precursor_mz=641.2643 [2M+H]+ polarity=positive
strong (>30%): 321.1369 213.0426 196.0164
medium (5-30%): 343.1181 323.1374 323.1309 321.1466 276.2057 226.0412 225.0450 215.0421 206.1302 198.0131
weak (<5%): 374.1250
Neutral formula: C17H21ClN2O2
Anyone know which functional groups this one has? amide, benzene ring, aryl chloride
Suggested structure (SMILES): c1cc(NC(C)=O)cc(C(=O)NCCC2=CCCCC2)c1Cl
Instrument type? Bruker timsTOF Pro 2
Energy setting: 40 eV
CCS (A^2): 247.6
